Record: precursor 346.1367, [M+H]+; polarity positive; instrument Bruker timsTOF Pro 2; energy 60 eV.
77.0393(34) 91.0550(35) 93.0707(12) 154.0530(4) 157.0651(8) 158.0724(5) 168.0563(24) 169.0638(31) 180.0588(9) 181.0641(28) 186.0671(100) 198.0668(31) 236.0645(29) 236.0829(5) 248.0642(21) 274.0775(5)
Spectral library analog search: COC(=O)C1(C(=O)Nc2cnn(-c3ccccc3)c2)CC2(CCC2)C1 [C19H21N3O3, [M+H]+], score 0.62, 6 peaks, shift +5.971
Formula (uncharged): C18H17F2N3O2
The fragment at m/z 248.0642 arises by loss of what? C6H10O
Structural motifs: nitrile; benzene ring; pyridine
Best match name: 6-(difluoromethoxy)-4-[({7-oxabicyclo[2.2.1]heptan-2-yl}methyl)amino]quinoline-3-carbonitrile
Structure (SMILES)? N#Cc1cnc2ccc(OC(F)F)cc2c1NCC1CC2CCC1O2
